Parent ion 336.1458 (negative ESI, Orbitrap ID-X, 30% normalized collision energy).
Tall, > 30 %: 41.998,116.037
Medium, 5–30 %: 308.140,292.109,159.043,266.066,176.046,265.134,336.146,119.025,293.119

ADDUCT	[M-H]-
NEUTRAL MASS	337.1539
FORMULA	C18H19N5O2
PRECURSOR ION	C18H18N5O2-
SMILES	CC(C)(C)c1ccc(Oc2nnnn2-c2ccc(C(N)=O)cc2)cc1
